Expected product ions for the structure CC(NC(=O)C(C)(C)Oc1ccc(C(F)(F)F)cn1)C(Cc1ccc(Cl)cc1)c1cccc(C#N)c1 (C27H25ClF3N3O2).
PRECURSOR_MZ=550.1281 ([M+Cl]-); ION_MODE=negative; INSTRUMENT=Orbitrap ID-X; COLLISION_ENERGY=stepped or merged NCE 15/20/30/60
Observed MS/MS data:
S above 30% of base peak: m/z 162.017, 550.126
M 5-30%: m/z 428.114, 514.149
W below 5%: m/z 102.034, 240.059
